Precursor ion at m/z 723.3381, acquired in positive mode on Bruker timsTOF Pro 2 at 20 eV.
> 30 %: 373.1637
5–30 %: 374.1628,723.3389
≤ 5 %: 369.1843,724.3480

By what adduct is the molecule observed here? [2M+Na]+
Suggest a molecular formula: C20H22N4O2
